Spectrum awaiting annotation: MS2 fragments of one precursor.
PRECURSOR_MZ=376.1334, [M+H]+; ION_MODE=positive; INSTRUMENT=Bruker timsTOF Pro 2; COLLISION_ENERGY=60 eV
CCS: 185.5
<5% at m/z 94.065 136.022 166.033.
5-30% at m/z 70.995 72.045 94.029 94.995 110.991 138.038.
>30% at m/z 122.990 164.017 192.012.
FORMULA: C18H21N3O4S
SMILES: Cc1sc(-c2ccco2)nc1C(=O)N1C(C(=O)N(C)C)CC2OCCC21
